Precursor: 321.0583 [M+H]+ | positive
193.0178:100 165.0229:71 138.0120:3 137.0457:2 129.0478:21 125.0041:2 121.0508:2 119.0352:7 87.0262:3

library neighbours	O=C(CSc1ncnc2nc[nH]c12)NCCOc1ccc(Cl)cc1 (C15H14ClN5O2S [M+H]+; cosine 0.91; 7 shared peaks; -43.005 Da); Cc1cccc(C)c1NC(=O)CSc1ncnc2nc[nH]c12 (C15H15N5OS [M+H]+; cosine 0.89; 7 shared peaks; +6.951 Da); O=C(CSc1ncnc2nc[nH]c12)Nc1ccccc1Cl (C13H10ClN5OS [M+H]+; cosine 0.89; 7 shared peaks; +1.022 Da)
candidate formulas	C17H6F2N4O (+0.2 ppm), C12H12N6OS2 (-1.2 ppm), C11H8N6O6 (+1.5 ppm), C16H10F2O5 (+4.4 ppm); 48 CHNOPSFCl formulas within 5 ppm
formula	C12H12N6OS2
fragments	193.0178 C7H5N4OS+; 165.0229 C6H5N4S+; 129.0478 C5H9N2S+; 119.0352 C5H3N4+
name	N-(4,5-dimethyl-1,3-thiazol-2-yl)-2-(7H-purin-6-ylsulfanyl)acetamide
smiles	Cc1nc(NC(=O)CSc2ncnc3nc[nH]c23)sc1C
instrument	Orbitrap ID-X
collision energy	NCE 15/20/60 merged
